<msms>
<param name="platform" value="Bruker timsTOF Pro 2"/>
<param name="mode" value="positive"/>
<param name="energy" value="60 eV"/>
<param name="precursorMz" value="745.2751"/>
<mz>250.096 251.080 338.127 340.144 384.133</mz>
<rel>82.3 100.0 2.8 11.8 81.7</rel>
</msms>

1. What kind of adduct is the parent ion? [2M+Na]+
2. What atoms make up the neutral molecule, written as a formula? C21H19N3O3
3. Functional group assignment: carboxylic acid; amide; benzene ring; pyrazole
4. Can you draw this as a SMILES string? O=C(NC(C(=O)O)c1ccccc1)c1nn(-c2ccccc2)c2c1CCC2
